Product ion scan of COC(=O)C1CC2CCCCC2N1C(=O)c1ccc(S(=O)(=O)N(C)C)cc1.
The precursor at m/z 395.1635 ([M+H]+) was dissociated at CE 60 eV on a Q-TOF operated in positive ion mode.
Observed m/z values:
148.077 100
92.017 18
120.082 16
212.038 10
77.039 9
79.055 8
105.058 5
91.055 4
105.034 4
104.027 3
93.070 2
CCS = 196.6
